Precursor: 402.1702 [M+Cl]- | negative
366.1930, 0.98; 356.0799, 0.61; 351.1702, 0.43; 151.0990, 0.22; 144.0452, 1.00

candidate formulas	C20H25N5O2 (-0.1 ppm), C11H27FN9O2P (-0.4 ppm), C17H34FNO2S2 (-1.9 ppm), C14H31Cl2N7 (-2.7 ppm), C19H29NO6 (+3.6 ppm); 17 CHNOPSFCl formulas within 5 ppm
formula	C20H25N5O2
fragments	366.1930 C20H24N5O2-; 351.1702 C19H21N5O2-; 151.0990 C7H11N4-; 144.0452 C9H6NO-
groups	amide, methoxy, benzene ring, indole, piperidine
smiles	CCn1cnnc1C1CCN(C(=O)Cc2c[nH]c3ccc(OC)cc23)CC1
instrument	Orbitrap ID-X, MSn scans merged into one pseudo-MS2
collision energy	stepped or merged NCE 15/20/40/60
